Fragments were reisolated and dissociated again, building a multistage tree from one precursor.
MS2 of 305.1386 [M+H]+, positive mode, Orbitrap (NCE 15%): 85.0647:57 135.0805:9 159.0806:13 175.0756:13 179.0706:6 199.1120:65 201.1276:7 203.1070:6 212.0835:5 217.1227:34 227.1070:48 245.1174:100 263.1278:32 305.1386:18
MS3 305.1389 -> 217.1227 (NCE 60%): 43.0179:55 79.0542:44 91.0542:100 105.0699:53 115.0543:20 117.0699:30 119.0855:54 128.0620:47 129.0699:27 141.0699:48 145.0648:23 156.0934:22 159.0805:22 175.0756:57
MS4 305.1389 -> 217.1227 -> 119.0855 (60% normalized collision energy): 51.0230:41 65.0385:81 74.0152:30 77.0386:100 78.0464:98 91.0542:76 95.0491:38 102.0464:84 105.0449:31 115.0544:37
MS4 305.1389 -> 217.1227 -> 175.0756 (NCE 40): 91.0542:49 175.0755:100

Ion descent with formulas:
C17H21O5+ -(C3H4O3)-> C14H17O2+ -(C5H6O2)-> C9H11+
C17H21O5+ -(C3H4O3)-> C14H17O2+ -(C3H6)-> C11H11O2+
Q: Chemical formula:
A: C17H20O5
Q: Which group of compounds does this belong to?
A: Naphthofurans
Q: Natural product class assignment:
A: Terpenoids / Sesquiterpenoids / Eremophilane sesquiterpenoids
Q: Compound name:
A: 1,10-Epoxydecompositin
Q: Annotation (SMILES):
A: c12occ(C)c1C(OC(C)=O)C1(C)C(C)CCC3OC31C2=O
